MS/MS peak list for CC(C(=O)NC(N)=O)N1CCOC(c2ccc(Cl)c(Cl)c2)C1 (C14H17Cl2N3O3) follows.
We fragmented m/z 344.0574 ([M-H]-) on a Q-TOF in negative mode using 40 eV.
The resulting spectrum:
97.0418:3[C4H5N2O-] 158.9759:15[C7H5Cl2-] 185.9877:10[C8H6Cl2N-] 186.9723:100[C8H5Cl2O-]
CCS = 179.3
